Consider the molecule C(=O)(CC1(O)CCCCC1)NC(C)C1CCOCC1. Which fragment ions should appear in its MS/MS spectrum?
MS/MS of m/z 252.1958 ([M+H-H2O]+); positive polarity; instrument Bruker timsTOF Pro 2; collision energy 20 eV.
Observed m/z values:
mass/charge:
252.1956, 113.0968, 130.1232, 95.0862, 97.1018, 140.1075, 123.0810, 156.1032, 81.0700, 69.0700
Abund:
100, 65, 63, 50, 18, 13, 8, 7, 7, 4
assignment:
C15H26NO2+, C7H13O+, C7H16NO+, C7H11+, C7H13+, C8H14NO+, C8H11O+, C8H14NO2+, C6H9+, C5H9+
Collision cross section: 161.1
